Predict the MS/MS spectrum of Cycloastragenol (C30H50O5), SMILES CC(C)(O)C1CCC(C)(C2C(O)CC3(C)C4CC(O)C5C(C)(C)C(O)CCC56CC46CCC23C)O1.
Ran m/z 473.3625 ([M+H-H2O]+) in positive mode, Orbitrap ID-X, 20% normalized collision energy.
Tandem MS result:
mz        RA        Ion
143.1065  100       C8H15O2+
125.0959  18        C8H13O+
123.1166  9         C9H15+
109.1010  5         C8H13+
107.0853  5         C8H11+
127.1116  4         C8H15O+
437.3424  4         C30H45O2+
71.0490   3         C4H7O+
